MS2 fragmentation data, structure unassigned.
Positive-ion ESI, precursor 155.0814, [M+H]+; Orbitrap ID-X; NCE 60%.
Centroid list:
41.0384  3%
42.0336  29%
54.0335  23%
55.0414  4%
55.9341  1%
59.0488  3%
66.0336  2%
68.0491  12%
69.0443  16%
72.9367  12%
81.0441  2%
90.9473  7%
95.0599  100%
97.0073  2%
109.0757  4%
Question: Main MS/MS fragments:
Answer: 109.0757 C6H9N2+; 95.0599 C5H7N2+; 69.0443 C3H5N2+
Question: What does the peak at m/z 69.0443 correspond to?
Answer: C3H5N2+
Question: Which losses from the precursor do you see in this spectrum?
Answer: CH2O2 (formic acid (or H2O + CO)) to 109.0757, C2H4O2 (acetic acid) to 95.0599
Question: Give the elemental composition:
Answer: C7H10N2O2
Question: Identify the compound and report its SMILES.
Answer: Cn1cc(CCC(=O)O)cn1
